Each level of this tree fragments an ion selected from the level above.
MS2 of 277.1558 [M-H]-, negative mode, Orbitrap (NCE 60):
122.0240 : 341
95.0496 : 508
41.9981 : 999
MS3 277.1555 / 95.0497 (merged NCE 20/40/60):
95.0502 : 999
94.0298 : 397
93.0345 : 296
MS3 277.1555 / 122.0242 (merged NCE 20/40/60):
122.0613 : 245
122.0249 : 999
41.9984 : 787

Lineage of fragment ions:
C15H21N2O3-, minus C9H14N2O2 gives C6H7O-
C15H21N2O3-, minus C9H17NO gives C6H4NO2-
1. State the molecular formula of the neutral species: C15H22N2O3
2. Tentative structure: Cc1coc(C)c1C(=O)NCC(=O)NC1CCCCC1
